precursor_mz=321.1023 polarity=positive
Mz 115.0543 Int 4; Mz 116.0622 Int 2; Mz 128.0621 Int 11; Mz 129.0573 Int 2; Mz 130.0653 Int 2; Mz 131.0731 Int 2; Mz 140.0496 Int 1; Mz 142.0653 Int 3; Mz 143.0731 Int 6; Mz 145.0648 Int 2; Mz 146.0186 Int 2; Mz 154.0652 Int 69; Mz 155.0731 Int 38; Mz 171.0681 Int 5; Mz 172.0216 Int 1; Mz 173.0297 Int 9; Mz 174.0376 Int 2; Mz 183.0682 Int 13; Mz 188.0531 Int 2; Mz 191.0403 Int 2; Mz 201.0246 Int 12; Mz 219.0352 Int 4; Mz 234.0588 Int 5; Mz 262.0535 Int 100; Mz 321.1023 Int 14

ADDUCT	[M+H]+
CANDIDATE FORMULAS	C22H12N2O (+0.2 ppm), C14H13F5N2O (+0.7 ppm), C15H22Cl2O3 (+1.3 ppm), C14H16N4O3S (+2.2 ppm), C9H17ClN8OS (+4.9 ppm); 39 CHNOPSFCl formulas within 5 ppm
FORMULA	C14H16N4O3S
FRAGMENTS	262.0535 C13H12NO3S+; 183.0682 C12H9NO+; 154.0652 C11H8N+
GROUPS	sulfone, guanidine, benzene ring
SMILES	Cc1cc(-n2cccc2)c(S(C)(=O)=O)cc1C(=O)N=C(N)N
NAME	Eniporide
INSTRUMENT	Orbitrap ID-X, MSn scans merged into one pseudo-MS2
COLLISION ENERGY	NCE 20/30/40/60 merged
